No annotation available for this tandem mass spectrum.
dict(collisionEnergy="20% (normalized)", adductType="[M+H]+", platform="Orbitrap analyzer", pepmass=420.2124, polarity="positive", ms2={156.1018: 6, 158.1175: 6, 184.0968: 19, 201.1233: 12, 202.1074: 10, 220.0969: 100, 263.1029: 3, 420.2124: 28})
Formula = C21H29N3O6
Smiles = N1(C(=O)NC2CC(=O)N(c3ccc(OC)c(OC)c3)C2)CCC(C(=O)OCC)CC1
